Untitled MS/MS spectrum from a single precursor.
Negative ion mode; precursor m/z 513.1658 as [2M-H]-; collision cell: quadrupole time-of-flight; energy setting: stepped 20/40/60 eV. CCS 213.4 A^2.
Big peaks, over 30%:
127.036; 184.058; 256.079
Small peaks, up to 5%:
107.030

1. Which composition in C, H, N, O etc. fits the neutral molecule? C12H13F2NO3
2. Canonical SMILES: CN(CCC(=O)O)C(=O)c1ccc(C(F)F)cc1
